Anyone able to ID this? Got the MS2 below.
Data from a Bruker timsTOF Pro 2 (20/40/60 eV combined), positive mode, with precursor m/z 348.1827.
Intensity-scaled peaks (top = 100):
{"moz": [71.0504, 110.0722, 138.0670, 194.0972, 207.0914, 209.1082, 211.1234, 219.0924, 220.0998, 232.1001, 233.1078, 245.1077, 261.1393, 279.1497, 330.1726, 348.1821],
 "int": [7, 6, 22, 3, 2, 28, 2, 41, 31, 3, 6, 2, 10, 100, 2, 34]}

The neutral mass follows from [M+H]+ as 348.1827 - 1.0073 = 347.1754 Da.
10 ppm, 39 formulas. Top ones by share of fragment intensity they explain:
C17H22FN5O2 -0.9 ppm, 78%
C20H21N5O +2.3 ppm, 95%
C16H29NO5S -3.5 ppm, 85%
C12H25N7O3S +4.2 ppm, 95%
Equal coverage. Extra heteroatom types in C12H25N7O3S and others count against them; C20H21N5O stands (+2.3 ppm, RDBE 13).
Fragment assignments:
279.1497 C18H19N2O+, loss of C2H3N3
261.1393 C18H17N2+, loss of C2H5N3O
220.0998 C15H12N2+, loss of C5H10N3O
219.0924 C15H11N2+, loss of C5H11N3O
209.1082 C14H13N2+, loss of C6H9N3O
138.0670 C6H8N3O+, loss of C14H14N2
71.0504 C4H7O+, loss of C16H15N5
Verdict: O=C(CCCn1cncn1)Nc1ccccc1N1CCc2ccccc21 (formula C20H21N5O).
